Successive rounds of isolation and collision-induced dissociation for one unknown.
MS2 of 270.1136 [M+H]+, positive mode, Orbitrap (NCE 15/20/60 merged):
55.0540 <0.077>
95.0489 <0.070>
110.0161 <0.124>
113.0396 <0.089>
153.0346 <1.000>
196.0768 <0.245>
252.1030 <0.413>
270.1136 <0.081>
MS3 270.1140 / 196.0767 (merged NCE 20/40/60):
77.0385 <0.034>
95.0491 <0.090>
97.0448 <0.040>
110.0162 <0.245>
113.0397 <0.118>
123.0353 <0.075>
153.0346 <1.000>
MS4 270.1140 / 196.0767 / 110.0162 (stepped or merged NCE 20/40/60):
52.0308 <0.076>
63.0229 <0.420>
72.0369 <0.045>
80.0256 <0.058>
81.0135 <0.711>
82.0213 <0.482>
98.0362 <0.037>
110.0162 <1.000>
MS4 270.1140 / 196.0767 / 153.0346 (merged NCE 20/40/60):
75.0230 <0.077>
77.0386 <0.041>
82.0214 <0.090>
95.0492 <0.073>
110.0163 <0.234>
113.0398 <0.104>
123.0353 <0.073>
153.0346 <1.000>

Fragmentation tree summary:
C13H17FNO4+, minus C3H6O2 gives C10H11FNO2+, minus C4H8NO gives C6H3FO+
C13H17FNO4+, minus C3H6O2 gives C10H11FNO2+, minus C2H5N gives C8H6FO2+
Formula	C13H16FNO4
Name	3-[(2-fluoro-4-methoxyphenyl)formamido]-2-methylbutanoic acid
Smiles	COc1ccc(C(=O)NC(C)C(C)C(=O)O)c(F)c1
